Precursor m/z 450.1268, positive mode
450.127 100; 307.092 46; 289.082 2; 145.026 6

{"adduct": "[M+H]+", "neutral_mass": "449.1199", "formula": "C21H18F3N3O5", "groups": "amide, lactam, benzene ring, pyridine, aryl fluoride", "smiles": "O=C(NCc1c(F)cc(F)cc1F)c1cn2c(c(O)c1=O)C(=O)N1C3CCC(C3)OC1C2", "name": "Bictegravir", "instrument": "Orbitrap ID-X", "collision_energy": "20% (normalized)"}
